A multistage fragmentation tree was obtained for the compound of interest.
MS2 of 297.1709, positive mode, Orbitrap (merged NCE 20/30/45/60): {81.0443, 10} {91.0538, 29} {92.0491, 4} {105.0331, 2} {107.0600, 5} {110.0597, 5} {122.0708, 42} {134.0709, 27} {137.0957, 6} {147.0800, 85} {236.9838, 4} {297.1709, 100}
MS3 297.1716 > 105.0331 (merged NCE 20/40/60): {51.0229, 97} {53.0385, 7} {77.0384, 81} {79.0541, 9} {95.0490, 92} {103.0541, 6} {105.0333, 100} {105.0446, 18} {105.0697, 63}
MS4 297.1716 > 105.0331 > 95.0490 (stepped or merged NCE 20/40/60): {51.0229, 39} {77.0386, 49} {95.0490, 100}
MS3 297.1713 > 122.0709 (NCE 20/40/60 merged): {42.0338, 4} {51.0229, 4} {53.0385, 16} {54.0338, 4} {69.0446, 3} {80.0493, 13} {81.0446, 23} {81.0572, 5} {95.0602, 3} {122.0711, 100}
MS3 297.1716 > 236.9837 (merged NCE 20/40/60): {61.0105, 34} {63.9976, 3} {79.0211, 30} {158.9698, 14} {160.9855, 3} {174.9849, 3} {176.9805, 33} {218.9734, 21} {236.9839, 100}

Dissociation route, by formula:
C17H21N4O+ -(C10H16N4)-> C7H5O+
C17H21N4O+ -(C11H13NO)-> C6H8N3+
What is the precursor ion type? [M+H]+. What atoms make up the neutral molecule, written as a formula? C17H20N4O. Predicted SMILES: CC(C)c1ccc(C(=O)N2CCc3nc(N)ncc3C2)cc1.
